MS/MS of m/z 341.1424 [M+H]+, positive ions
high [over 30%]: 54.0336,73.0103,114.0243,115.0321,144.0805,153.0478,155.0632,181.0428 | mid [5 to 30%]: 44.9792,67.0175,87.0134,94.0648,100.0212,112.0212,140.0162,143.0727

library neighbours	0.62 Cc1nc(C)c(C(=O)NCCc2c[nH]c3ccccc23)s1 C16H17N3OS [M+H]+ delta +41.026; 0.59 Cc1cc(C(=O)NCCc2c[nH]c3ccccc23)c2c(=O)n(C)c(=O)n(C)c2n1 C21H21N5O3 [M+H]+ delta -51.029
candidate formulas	C17H22ClFN2O2 (-0.8 ppm), C13H20F4N4S (+1.9 ppm), C18H20N4OS (-1.9 ppm), C18H26ClO2P (-2.3 ppm); 28 CHNOPSFCl formulas within 5 ppm
formula	C18H20N4OS
smiles	Cc1nc(NC2CC2)sc1C(=O)NCCc1c[nH]c2ccccc12
instrument	Orbitrap ID-X
collision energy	60% (normalized)
